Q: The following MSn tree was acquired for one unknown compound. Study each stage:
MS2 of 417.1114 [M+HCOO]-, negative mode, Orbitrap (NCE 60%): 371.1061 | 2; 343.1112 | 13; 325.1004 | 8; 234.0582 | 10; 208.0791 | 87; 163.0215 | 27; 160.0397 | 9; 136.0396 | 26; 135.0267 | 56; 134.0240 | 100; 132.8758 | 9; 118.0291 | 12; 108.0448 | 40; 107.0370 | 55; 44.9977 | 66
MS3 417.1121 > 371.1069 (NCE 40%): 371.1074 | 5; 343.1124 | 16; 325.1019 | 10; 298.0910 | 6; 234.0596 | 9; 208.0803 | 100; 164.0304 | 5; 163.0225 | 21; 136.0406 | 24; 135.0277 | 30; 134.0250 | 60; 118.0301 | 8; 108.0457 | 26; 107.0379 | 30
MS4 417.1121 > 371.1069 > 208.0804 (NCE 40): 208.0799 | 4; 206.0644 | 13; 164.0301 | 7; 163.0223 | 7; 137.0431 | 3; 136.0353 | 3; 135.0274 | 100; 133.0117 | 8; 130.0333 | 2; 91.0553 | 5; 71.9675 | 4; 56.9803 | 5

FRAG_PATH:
C20H21N2O6S- -(CH2O2)-> C19H19N2O4S- -(C8H5NO3)-> C11H14NOS-
formula: C19H20N2O4S
smiles: CN(C)C(=O)c1cc2c(s1)CCC(C(=O)Nc1ccc3c(c1)OCO3)C2
name: N5-(2H-1,3-BENZODIOXOL-5-YL)-N2,N2-DIMETHYL-4,5,6,7-TETRAHYDRO-1-BENZOTHIOPHENE-2,5-DICARBOXAMIDE
